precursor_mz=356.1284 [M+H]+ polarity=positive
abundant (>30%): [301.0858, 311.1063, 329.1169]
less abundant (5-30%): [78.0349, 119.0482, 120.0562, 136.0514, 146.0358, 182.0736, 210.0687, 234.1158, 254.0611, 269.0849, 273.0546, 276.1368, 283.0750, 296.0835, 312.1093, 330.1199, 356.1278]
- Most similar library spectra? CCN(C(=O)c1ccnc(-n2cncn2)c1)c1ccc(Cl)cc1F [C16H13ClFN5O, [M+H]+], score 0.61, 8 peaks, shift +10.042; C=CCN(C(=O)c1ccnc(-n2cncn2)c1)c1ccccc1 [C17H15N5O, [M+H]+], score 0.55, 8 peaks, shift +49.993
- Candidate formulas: C23H17NO3 (+0.8 ppm), C18H18ClN5O (+3.2 ppm), C13H24ClFN3O3P (-4.7 ppm), C13H15F6N5 (-5.7 ppm), C14H20F3NO6 (-8.9 ppm); 79 CHNOPSFCl formulas within 10 ppm
- What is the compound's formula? C18H18ClN5O
- Molecular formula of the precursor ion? C18H19ClN5O+
- SMILES: CCc1ccc(Cl)c(CC)c1NC(=O)c1ccnc(-n2cncn2)c1
- Which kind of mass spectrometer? Bruker timsTOF Pro 2
- Which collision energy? 40 eV
- Collision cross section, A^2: 197.4
